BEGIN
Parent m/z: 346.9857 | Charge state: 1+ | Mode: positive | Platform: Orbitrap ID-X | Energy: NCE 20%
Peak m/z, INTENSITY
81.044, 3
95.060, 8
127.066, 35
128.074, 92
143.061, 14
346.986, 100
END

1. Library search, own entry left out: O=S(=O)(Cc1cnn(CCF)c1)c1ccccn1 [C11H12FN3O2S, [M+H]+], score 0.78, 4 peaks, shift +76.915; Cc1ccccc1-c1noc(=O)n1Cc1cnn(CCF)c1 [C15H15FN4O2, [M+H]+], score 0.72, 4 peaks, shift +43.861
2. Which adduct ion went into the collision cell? [M+H]+
3. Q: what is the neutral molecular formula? C12H12BrFN2O2S
4. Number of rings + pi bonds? 7
5. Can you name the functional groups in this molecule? sulfone, benzene ring, pyrazole, aryl bromide
6. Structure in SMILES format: O=S(=O)(Cc1cnn(CCF)c1)c1ccccc1Br
